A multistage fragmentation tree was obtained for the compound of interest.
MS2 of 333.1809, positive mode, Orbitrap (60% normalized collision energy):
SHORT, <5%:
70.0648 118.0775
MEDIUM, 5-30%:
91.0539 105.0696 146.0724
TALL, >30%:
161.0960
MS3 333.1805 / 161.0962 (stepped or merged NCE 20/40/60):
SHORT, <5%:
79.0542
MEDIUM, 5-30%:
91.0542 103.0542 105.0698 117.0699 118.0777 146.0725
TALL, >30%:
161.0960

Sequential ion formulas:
C18H25N2O4+, minus C7H12N2O3 gives C11H13O+
{"adduct": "[M+H]+", "formula": "C18H24N2O4", "smiles": "CC(C)(C)c1ccc(C(=O)NCC(=O)NC(C(=O)O)C2CC2)cc1"}
